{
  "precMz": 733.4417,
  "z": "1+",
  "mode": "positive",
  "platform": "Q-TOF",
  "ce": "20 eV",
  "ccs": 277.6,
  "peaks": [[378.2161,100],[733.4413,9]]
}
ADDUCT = [2M+Na]+
FORMULA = C21H29N3O2
PRECURSOR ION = C42H58N6NaO4+
